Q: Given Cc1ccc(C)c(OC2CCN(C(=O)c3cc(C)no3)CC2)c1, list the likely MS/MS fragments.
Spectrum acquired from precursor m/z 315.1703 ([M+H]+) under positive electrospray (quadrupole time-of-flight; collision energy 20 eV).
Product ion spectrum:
82.0291 5 C4H4NO+
84.0809 3 C5H10N+
110.0240 8 C5H4NO2+
139.0509 5 C6H7N2O2+
193.0979 100 C10H13N2O2+
315.1708 3 C18H23N2O3+
